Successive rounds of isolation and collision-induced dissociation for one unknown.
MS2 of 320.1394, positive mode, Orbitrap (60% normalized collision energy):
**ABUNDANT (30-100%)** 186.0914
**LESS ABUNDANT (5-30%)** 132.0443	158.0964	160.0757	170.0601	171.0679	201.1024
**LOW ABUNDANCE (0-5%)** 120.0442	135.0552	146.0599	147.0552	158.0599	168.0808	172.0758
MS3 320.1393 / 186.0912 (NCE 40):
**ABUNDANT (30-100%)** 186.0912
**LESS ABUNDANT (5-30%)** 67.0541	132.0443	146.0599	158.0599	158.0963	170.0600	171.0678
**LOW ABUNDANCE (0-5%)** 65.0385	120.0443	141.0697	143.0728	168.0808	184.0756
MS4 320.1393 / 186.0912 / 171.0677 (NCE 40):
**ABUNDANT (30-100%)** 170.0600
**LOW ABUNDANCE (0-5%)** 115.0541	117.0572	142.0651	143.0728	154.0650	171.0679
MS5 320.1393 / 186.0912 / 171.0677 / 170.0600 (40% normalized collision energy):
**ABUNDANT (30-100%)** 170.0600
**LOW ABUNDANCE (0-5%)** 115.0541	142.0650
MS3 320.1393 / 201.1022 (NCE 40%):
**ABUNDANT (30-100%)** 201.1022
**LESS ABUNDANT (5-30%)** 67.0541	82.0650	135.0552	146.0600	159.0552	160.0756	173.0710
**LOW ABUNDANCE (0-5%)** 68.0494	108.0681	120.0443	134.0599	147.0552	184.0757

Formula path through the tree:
C19H18N3O2+, minus C7H6N2O gives C12H12NO+, minus CH3 gives C11H9NO+, minus H gives C11H8NO+
C19H18N3O2+, minus C7H5NO gives C12H13N2O+
{"adduct": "[M+H]+", "formula": "C19H17N3O2", "smiles": "c1ccc2oc(C3CCCN(c4nc5ccccc5o4)C3)nc2c1"}
